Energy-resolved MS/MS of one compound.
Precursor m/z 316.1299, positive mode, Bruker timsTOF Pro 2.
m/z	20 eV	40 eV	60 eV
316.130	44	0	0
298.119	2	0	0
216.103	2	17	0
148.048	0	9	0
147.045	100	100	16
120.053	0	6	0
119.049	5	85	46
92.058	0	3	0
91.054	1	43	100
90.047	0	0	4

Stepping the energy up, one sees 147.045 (C9H7O2+) lose its lead to 91.054 (C7H7+).
ADDUCT: [M+H]+
FRAGMENTS: 216.103 C13H14NO2+, 147.045 C9H7O2+, 119.049 C8H7O+, 91.054 C7H7+
FORMULA: C16H17N3O4
SMILES: O=C(NC1COCC1Oc1cn[nH]c1)c1ccc2c(c1)COC2
NAME: N-[(3S,4S)-4-(1H-pyrazol-4-yloxy)oxolan-3-yl]-1,3-dihydro-2-benzofuran-5-carboxamide
